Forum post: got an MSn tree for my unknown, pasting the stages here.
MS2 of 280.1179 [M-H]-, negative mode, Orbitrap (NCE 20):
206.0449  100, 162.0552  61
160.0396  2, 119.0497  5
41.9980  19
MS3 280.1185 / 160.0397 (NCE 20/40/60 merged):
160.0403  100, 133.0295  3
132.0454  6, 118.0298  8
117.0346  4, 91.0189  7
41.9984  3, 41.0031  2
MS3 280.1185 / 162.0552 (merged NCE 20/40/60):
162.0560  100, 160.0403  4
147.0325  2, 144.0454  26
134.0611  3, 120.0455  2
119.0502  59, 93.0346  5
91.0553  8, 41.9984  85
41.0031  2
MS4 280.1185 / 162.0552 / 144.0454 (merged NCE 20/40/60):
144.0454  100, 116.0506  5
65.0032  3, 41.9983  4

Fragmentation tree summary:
C14H18NO5-, minus C5H12O3 gives C9H6NO2-
C14H18NO5-, minus C5H10O3 gives C9H8NO2-, minus H2O gives C9H6NO-
Which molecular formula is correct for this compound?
C14H19NO5
Proposed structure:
CC(C)(C)OC(=O)NC(CC(=O)O)c1cccc(O)c1
